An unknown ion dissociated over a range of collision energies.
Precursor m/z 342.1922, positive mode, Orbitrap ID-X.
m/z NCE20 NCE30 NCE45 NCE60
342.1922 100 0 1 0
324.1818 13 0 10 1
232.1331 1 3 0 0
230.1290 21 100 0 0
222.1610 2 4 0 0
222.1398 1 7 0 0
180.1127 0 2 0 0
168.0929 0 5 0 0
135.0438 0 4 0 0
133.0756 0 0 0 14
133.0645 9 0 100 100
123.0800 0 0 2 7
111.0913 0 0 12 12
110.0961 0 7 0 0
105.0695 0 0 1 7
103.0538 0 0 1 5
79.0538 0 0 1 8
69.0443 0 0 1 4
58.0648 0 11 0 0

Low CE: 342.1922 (C18H24N5O2+) most intense. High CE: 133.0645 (C9H9O+) most intense.
1. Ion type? [M+H]+
2. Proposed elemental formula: C18H23N5O2
3. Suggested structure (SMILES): CCc1ccc(C(=O)NCc2nc(OC)nc(N3CCCC3)n2)cc1
